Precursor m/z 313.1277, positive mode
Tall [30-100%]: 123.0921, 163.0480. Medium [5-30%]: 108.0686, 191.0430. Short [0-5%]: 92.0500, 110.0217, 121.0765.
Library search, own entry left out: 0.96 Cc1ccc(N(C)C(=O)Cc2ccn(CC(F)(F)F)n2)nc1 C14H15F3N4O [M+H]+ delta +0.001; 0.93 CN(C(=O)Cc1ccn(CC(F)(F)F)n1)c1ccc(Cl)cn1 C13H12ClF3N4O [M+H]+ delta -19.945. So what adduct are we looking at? [M+H]+. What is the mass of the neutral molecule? 312.1198. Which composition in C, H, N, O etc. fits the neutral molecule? C14H15F3N4O. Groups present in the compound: amide; pyridine; pyrazole; trifluoromethyl. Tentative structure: Cc1cccc(N(C)C(=O)Cc2ccn(CC(F)(F)F)n2)n1. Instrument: Bruker timsTOF Pro 2. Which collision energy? 40 eV. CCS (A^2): 164.4.
